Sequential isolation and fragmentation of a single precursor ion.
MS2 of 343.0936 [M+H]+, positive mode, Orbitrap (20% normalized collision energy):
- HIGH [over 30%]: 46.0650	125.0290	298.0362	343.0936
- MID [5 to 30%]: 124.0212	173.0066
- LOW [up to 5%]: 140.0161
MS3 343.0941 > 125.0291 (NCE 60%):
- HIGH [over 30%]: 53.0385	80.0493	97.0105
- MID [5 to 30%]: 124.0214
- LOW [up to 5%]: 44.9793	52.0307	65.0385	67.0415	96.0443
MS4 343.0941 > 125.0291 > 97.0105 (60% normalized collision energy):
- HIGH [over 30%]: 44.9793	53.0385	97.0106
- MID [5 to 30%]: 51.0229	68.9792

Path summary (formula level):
C15H20FN2O2S2+ -(C9H13FNO2S)-> C6H7NS+ -(CH2N)-> C5H5S+
{"formula": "C15H19FN2O2S2", "smiles": "c1(C(CNS(=O)(=O)c2ccc(F)c(C)c2)N(C)C)ccsc1"}
